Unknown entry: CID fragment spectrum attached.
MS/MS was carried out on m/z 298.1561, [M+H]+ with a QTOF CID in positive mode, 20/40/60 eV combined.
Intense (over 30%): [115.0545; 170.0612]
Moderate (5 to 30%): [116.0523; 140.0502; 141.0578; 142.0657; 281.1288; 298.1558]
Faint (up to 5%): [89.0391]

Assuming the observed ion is [M+H]+, M is 298.1561 - 1.0073 = 297.1488 Da.
For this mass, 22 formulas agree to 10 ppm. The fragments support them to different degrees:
C8H21FN7O2P +3.3 ppm, 88%
C17H19N3O2 +3.7 ppm, 95%
C12H20ClN7 +6.6 ppm, 80%
C10H16FN9O +8.9 ppm, 91%
Result: C17H19N3O2 explains the most MS/MS signal at +3.7 ppm, RDBE 10.
Key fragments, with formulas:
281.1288 C17H17N2O2+, loss of ammonia (H3N)
170.0612 C11H8NO+, loss of C6H12N2O
142.0657 C10H8N+, loss of C7H12N2O2
141.0578 C10H7N+, loss of C7H13N2O2
140.0502 C10H6N+, loss of C7H14N2O2
115.0545 C9H7+, loss of C8H13N3O2
Which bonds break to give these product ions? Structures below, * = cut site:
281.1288 *C(=O)C1CN(C(=O)c2ccc(C3(C#N)CC3)cc2)CC1C
170.0612 *C(=O)c1ccc(C2(C#N)CC2)cc1
142.0657 *c1ccc(C2(C#N)CC2)cc1
141.0578 *c1ccc(C2(C#N)CC2)cc1
ID: CC1CN(C(=O)c2ccc(C3(C#N)CC3)cc2)CC1C(N)=O  FORMULA: C17H19N3O2
